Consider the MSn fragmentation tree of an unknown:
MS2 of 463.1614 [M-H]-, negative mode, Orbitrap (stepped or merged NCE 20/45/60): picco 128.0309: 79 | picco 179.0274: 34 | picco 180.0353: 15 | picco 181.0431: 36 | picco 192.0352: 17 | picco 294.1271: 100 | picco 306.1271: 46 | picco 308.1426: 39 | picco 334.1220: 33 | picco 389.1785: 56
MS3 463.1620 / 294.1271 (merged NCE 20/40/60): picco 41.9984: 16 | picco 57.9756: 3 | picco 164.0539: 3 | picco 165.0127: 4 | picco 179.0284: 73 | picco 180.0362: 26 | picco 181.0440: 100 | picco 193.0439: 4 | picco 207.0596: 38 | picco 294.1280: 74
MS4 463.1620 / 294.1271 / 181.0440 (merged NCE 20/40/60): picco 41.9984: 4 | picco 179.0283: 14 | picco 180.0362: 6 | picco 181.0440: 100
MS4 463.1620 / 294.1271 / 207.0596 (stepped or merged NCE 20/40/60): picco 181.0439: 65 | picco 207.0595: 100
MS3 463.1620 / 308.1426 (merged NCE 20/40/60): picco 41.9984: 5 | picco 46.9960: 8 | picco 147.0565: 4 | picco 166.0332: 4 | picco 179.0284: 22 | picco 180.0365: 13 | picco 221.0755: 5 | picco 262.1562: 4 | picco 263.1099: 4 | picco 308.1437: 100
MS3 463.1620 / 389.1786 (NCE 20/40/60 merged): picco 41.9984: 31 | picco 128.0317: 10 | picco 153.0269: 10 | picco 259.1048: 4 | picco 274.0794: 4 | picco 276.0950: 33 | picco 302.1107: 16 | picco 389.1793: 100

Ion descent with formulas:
C22H25F2N4O3S-, minus C8H5F2NO gives C14H20N3O2S-, minus C6H11NO gives C8H9N2OS-
C22H25F2N4O3S-, minus C8H5F2NO gives C14H20N3O2S-, minus C4H9NO gives C10H11N2OS-
formula: C22H26F2N4O3S
smiles: O=C(CSc1nc(=O)n(CCN2CCOCC2)c2c1CCCC2)Nc1ccc(F)c(F)c1
